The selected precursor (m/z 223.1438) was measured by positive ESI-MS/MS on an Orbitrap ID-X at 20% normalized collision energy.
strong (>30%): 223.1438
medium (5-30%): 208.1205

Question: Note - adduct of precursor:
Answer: [M]+
Question: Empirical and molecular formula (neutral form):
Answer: C12H19N2O2+
Question: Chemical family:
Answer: Phenoxy compounds
Question: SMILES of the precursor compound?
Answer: CN(C)C(=O)Oc1cccc([N+](C)(C)C)c1
Question: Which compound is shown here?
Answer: Neostigmine
